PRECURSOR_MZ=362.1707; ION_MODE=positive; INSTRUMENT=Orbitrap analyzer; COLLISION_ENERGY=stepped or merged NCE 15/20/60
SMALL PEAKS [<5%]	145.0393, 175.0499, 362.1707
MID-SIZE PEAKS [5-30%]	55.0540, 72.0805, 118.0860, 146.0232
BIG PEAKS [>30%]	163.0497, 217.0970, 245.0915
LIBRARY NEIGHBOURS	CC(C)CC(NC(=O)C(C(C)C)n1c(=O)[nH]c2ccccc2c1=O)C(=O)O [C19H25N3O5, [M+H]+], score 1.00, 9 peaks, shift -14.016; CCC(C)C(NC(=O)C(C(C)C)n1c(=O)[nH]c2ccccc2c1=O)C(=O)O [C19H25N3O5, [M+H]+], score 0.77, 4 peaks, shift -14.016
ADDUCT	[M+H]+
CANDIDATE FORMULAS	C18H23N3O5 (-1.0 ppm), C11H20FN9O4 (+3.3 ppm), C19H27N3S2 (-3.4 ppm); 31 CHNOPSFCl formulas within 5 ppm
FORMULA	C18H23N3O5
FRAGMENTS	245.0915 C13H13N2O3+; 217.0970 C12H13N2O2+; 163.0497 C8H7N2O2+
CLASS	Organic acids and derivatives > Carboxylic acids and derivatives
SMILES	CC(C)C(NC(=O)C(C(C)C)n1c(=O)[nH]c2ccccc2c1=O)C(=O)O
